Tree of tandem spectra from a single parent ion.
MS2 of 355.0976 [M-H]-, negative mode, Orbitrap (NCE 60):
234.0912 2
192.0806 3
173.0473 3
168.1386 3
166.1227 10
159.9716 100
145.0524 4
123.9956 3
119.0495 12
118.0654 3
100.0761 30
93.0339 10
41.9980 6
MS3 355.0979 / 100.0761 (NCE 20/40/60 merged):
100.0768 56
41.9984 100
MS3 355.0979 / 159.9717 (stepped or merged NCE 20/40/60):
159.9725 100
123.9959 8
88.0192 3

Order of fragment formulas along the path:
C17H21Cl2N2O2-, minus C12H11Cl2NO gives C5H10NO-
C17H21Cl2N2O2-, minus C11H17NO2 gives C6H4Cl2N-
Q: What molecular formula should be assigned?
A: C17H22Cl2N2O2
Q: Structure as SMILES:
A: CC(C)(C)C(=O)N1CCC(C(=O)Nc2ccc(Cl)c(Cl)c2)CC1
Q: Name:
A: N-(3,4-dichlorophenyl)-1-(2,2-dimethylpropanoyl)piperidine-4-carboxamide
